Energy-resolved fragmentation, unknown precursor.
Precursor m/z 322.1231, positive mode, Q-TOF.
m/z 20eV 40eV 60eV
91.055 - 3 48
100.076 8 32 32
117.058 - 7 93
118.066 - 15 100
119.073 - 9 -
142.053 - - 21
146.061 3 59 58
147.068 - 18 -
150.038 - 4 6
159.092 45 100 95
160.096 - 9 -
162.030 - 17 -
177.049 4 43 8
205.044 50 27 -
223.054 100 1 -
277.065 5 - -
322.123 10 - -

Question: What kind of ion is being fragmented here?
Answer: [M+H]+
Question: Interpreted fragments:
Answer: 223.054 C10H11N2O2S+, 205.044 C10H9N2OS+, 177.049 C9H9N2S+, 159.092 C10H11N2+, 100.076 C5H10NO+, 91.055 C7H7+
Question: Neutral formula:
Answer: C15H19N3O3S
Question: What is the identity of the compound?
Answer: N-ethyl-3-{[1-(3-methylphenyl)-1H-imidazol-2-yl]sulfonyl}propanamide
Question: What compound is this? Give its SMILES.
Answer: CCNC(=O)CCS(=O)(=O)c1nccn1-c1cccc(C)c1
